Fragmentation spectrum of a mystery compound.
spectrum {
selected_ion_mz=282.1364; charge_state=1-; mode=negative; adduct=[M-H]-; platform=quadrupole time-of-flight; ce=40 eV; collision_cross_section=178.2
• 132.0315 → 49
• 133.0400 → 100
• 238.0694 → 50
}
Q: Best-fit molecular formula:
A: C15H17N5O
Q: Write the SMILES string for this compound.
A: CCC(Nc1ncnc2nc[nH]c12)c1ccccc1OC
